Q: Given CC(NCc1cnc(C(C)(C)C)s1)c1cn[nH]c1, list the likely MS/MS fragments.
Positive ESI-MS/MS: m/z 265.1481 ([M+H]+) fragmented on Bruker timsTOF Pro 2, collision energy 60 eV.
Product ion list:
strong (>30%): 86.0070 95.0612 112.0225 126.0381 127.0456
medium (5-30%): 142.0689
weak (<5%): 106.0662 134.0609
